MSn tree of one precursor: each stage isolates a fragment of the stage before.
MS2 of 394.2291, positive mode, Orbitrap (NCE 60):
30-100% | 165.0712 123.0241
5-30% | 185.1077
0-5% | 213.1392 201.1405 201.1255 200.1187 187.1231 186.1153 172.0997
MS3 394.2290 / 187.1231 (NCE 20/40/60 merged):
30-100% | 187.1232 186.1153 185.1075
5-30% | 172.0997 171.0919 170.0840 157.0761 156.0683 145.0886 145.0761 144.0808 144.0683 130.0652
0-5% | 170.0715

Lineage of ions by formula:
C24H29FN3O+, minus C12H14FNO gives C12H15N2+
1. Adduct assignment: [M+H]+
2. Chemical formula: C24H28FN3O
3. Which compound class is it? Organic oxygen compounds > Organooxygen compounds > Carbonyl compounds
4. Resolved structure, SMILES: CN1CCN2c3c(cccc31)C1CN(CCCC(=O)c3ccc(F)cc3)CCC12
5. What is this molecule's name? lumateperone
